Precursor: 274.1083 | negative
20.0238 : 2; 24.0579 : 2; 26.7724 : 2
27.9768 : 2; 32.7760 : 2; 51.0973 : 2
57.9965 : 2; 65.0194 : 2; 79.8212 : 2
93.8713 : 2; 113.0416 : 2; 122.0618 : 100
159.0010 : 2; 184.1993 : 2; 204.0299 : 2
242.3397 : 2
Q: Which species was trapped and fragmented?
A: [M-H]-
Q: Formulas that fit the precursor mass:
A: C13H19F2NOS (+0.1 ppm), C15H17NO4 (-0.7 ppm), C8H17N7O2S (-3.2 ppm), C9H19F2NO6 (-9.0 ppm); 20 CHNOPSFCl formulas within 10 ppm
Q: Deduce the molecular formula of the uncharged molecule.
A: C15H17NO4
Q: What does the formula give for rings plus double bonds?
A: 8
Q: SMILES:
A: COc1cc(NC(=O)C2CC3(CC3)C2)ccc1C(=O)O
Q: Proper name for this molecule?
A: 2-methoxy-4-{spiro[2.3]hexane-5-amido}benzoic acid
Q: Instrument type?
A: Bruker timsTOF Pro 2
Q: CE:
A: 60 eV
Q: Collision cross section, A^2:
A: 189.9
